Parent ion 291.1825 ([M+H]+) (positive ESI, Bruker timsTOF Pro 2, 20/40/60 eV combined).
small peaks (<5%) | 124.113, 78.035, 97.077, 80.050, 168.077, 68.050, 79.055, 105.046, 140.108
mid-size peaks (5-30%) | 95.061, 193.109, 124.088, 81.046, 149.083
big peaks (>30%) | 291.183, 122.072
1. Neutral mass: 290.1743
2. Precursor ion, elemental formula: C15H23N4O2+
3. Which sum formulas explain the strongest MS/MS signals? 193.109 C9H13N4O+, 149.083 C7H9N4+, 124.088 C6H10N3+, 122.072 C6H8N3+, 95.061 C5H7N2+
4. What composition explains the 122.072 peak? C6H8N3+
5. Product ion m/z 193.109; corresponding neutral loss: C6H10O
6. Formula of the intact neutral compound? C15H22N4O2
7. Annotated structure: CNc1nc(C)cc(C(=O)N2CCOC3CCCCC32)n1
